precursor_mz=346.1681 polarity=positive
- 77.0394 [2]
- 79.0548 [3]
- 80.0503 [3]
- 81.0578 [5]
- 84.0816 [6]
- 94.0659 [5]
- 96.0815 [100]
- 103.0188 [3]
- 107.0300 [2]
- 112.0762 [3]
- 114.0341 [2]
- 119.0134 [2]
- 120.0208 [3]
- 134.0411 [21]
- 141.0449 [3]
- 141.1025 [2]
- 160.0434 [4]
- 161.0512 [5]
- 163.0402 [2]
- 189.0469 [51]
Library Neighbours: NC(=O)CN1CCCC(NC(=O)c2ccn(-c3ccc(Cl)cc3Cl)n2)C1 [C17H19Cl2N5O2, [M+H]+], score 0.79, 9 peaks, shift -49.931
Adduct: [M+H]+
Formula: C17H20FN5O2
Fragments: 189.0469 C10H6FN2O+, 96.0815 C6H10N+, 84.0816 C5H10N+
Rdbe: 10
Groups: amide, tertiary amine, benzene ring, piperidine, pyrazole, aryl fluoride
Smiles: NC(=O)CN1CCCC(NC(=O)c2ccn(-c3ccc(F)cc3)n2)C1
Name: N-[1-(carbamoylmethyl)piperidin-3-yl]-1-(4-fluorophenyl)-1H-pyrazole-3-carboxamide
Instrument: Bruker timsTOF Pro 2
Collision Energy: 60 eV
Ccs: 188.2
